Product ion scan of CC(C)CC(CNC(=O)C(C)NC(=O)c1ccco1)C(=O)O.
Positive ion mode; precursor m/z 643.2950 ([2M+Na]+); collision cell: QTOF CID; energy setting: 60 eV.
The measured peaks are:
109.038 = 3
109.040 = 5
168.101 = 4
172.079 = 8
206.043 = 12
333.143 = 100
CCS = 247.1
